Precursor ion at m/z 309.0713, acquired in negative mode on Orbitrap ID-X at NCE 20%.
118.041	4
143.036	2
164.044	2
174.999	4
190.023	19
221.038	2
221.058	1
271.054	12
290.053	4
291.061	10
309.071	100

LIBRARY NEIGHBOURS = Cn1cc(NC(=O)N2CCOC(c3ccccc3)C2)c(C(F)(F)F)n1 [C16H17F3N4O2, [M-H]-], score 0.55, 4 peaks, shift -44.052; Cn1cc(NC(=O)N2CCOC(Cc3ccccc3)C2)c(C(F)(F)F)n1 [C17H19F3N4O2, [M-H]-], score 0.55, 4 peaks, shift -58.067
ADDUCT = [M-H]-
CANDIDATE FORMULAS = C13H17ClF2O4 (+0.8 ppm), C12H9F3N6O (-1.3 ppm), C15H8F2N6 (+2.3 ppm), C8H16FN6O2PS (+2.8 ppm), C11H16F2N2O4S (-4.2 ppm); 34 CHNOPSFCl formulas within 5 ppm
FORMULA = C12H9F3N6O
FRAGMENTS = 291.061 C12H6F3N6-; 271.054 C12H5F2N6-; 118.041 C6H4N3-
NEUTRAL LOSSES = H2O (water) to 291.061
SMILES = C(=O)(Nc1cn(C)nc1C(F)(F)F)c1ccc2nncn2c1
